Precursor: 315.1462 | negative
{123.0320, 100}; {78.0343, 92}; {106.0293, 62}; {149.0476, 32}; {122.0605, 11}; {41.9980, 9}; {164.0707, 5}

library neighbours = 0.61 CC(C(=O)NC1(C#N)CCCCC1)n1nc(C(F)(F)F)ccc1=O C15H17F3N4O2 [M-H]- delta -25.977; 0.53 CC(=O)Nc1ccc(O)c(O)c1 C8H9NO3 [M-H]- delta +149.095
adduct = [M-H]-
candidate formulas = C16H20N4O3 (-0.2 ppm), C12H24F3N2O2P (+2.3 ppm), C11H21ClN8O (+2.5 ppm), C11H23F3N4OS (-3.1 ppm); 19 CHNOPSFCl formulas within 5 ppm
formula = C16H20N4O3
fragments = 149.0476 C6H5N4O-; 122.0605 C7H8NO-; 106.0293 C6H4NO-; 78.0343 C5H4N-; 41.9980 CNO-
smiles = CCc1nn(C)cc1NC(=O)Nc1ccc2c(c1)OC(C)(C)O2
name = 1-(2,2-dimethyl-1,3-dioxaindan-5-yl)-3-(3-ethyl-1-methyl-1H-pyrazol-4-yl)urea
instrument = Orbitrap ID-X
collision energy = NCE 60%
